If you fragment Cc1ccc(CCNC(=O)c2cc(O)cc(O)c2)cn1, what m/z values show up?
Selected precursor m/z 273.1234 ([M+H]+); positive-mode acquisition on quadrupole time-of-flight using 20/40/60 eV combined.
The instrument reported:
peak_list <- data.frame(x = c(273.124, 120.082, 107.074, 106.066, 104.051, 92.050, 77.040),
  intensity = c(100, 91, 7, 5, 2, 6, 6),
  ann = c("C15H17N2O3+", "C8H10N+", "C7H9N+", "C7H8N+", "C7H6N+", "C6H6N+", "C6H5+"))
